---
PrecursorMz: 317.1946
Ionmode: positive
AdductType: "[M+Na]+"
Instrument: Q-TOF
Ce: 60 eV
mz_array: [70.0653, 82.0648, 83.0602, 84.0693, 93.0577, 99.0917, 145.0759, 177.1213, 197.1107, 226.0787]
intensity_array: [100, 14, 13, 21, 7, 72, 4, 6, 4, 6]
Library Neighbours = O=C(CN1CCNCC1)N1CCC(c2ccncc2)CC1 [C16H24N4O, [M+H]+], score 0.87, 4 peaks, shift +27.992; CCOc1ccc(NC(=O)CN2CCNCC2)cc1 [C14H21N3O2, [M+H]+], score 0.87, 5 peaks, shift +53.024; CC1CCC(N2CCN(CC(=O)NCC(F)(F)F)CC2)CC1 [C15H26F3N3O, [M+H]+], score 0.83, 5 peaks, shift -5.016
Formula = C15H26N4O2
Rdbe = 5
Smiles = CC(NC(=O)N1CCN(Cc2ccon2)CC1)C(C)(C)C
Name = N-(3,3-dimethylbutan-2-yl)-4-[(1,2-oxazol-3-yl)methyl]piperazine-1-carboxamide
